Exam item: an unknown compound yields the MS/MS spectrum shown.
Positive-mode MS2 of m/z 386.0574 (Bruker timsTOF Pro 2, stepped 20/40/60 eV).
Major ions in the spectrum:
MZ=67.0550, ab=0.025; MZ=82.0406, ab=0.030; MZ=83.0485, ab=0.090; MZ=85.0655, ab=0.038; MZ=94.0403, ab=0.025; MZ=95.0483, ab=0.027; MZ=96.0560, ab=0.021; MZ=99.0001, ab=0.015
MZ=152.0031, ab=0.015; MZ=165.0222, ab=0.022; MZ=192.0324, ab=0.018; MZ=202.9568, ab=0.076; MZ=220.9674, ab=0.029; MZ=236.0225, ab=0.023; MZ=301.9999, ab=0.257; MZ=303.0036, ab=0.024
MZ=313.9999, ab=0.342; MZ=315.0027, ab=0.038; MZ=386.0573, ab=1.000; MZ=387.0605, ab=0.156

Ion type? [M+H]+
Neutral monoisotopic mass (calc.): 385.0499
The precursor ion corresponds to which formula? C15H17ClN3O5S+
What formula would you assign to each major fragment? 313.9999 C11H9ClN3O4S+; 301.9999 C10H9ClN3O4S+; 202.9568 C7H4ClO3S+; 85.0655 C5H9O+; 83.0485 C5H7O+
Q: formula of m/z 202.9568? C7H4ClO3S+
Neutral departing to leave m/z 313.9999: C4H8O
Top-ranked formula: C15H16ClN3O5S
RDB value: 9
Which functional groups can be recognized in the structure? carboxylic acid, aniline nitrogen, sulfonamide, benzene ring, pyrazole, aryl chloride
Which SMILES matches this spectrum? O=C(O)c1ccc(S(=O)(=O)Nc2ccn(C3CCOCC3)n2)c(Cl)c1
Annotated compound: 3-chloro-4-{[1-(oxan-4-yl)-1H-pyrazol-3-yl]sulfamoyl}benzoic acid
